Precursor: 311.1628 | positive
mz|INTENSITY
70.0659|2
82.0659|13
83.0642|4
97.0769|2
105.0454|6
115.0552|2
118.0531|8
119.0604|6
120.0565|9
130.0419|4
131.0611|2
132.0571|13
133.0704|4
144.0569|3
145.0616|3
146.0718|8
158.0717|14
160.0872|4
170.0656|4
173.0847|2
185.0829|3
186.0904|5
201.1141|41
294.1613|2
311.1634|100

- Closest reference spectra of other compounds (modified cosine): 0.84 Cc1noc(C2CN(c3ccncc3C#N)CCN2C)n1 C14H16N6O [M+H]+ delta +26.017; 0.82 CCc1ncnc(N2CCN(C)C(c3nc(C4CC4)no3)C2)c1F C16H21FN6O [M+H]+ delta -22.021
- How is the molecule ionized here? [M+H]+
- Anyone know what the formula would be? C16H18N6O
- Peak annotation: 201.1141 C11H13N4+; 158.0717 C9H8N3+; 132.0571 C7H6N3+; 120.0565 C6H6N3+; 82.0659 C5H8N+
- Which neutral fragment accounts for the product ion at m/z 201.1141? C5H6N2O
- Structure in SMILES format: CN1CCN(c2ccncc2C#N)CC1c1nc(C2CC2)no1
- MS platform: Bruker timsTOF Pro 2
- Collision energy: stepped 20/40/60 eV
- CCS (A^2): 174.1
